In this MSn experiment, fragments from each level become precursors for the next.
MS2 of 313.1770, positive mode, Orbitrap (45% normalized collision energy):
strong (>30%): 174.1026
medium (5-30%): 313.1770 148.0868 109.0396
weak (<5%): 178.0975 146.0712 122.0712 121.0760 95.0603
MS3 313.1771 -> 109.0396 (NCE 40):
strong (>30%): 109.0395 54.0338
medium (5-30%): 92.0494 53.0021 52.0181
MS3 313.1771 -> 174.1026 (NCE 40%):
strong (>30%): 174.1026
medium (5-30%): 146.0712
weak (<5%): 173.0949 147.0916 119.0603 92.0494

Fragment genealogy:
C16H21N6O+ -(C11H16N4)-> C5H5N2O+
C16H21N6O+ -(C6H9N3O)-> C10H12N3+
Identify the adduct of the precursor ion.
[M+H]+
Proposed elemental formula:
C16H20N6O
Proposed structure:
c12cc(N3CC(N(C)C(=O)c4ccnn4C)C3)nnc1CCC2
Exam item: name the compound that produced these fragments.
N-(1-{5H,6H,7H-cyclopenta[c]pyridazin-3-yl}azetidin-3-yl)-N,1-dimethyl-1H-pyrazole-5-carboxamide
